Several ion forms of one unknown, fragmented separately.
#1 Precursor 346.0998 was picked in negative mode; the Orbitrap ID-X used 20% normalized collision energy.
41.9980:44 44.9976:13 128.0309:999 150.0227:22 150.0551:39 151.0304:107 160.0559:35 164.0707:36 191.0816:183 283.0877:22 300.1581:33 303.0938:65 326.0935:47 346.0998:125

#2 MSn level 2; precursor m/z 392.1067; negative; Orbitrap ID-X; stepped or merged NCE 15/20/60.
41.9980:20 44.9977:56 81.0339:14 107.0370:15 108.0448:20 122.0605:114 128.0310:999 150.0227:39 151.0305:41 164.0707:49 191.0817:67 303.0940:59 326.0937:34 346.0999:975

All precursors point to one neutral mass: 347.1071 from 346.0998 as [M-H]-, 347.1085 from 392.1067 as [M+HCOO]-.
Which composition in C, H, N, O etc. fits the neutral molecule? C17H15F2N3O3
MS2 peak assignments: from the [M-H]- precursor, 326.0935 C17H13FN3O3-; 191.0816 C10H11N2O2-; 150.0551 C8H8NO2-; 128.0309 C6H4F2N-; 41.9980 CNO-
Report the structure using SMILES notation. Cc1noc(C)c1-c1ccc(CNC(=O)Nc2c(F)cccc2F)o1
